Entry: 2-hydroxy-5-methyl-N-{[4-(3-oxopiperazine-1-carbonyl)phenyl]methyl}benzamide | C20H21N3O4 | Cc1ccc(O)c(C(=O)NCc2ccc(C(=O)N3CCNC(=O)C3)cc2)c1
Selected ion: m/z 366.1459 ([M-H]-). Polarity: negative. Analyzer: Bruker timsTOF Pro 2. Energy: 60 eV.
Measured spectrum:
[77.0399,6]
[105.0350,14]
[106.0429,14]
[107.0509,100]
[116.0498,2]
[132.0459,24]
[135.0457,4]
[150.0561,7]
[203.0822,5]
[221.0852,11]
